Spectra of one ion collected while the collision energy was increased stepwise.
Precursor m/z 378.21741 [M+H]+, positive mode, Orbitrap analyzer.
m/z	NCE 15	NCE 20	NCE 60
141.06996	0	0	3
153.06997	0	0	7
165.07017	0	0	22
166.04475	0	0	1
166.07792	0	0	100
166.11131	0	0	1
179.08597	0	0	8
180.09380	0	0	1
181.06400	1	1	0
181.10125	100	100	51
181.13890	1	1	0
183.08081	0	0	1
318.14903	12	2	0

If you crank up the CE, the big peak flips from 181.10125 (C14H13+) to 166.07792 (C13H10+).
Question: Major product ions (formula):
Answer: 318.14903 C21H20NO2+, 181.10125 C14H13+, 166.07792 C13H10+, 165.07017 C13H9+
Question: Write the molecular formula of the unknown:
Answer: C23H27N3O2
Question: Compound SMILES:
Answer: COc1nc(OCc2cccc(-c3ccccc3)c2C)ccc1CNCCN
